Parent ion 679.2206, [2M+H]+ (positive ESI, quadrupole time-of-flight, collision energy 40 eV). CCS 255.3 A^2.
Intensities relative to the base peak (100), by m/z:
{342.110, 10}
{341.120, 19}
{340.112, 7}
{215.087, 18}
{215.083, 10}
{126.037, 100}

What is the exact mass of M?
339.1075
Elemental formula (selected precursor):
C30H43N6O4S4+
Which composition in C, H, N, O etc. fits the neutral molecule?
C15H21N3O2S2
Structure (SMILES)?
Cc1ccc(S(=O)(=O)NC(C)(C)c2nccs2)cc1N(C)C
Known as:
3-(dimethylamino)-4-methyl-N-[2-(1,3-thiazol-2-yl)propan-2-yl]benzene-1-sulfonamide
